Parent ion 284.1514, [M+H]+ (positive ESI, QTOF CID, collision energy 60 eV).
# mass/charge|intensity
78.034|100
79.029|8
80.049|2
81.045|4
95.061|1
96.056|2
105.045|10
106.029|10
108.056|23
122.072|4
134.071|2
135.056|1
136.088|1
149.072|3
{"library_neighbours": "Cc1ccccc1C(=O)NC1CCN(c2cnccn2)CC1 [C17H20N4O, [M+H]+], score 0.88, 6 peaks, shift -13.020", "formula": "C15H17N5O", "fragments": "108.056 C5H6N3+, 105.045 C6H5N2+, 78.034 C5H4N+", "smiles": "C1CCN(C(=O)c2ccccn2)CCN1c1ncccn1"}
